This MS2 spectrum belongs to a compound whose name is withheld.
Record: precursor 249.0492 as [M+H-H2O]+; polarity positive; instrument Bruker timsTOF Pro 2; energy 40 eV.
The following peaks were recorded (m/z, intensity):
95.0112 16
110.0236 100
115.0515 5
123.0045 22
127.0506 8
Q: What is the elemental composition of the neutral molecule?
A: C9H9F3N2O4
Q: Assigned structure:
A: Cc1cc(C(=O)NC(CC(=O)O)C(F)(F)F)no1
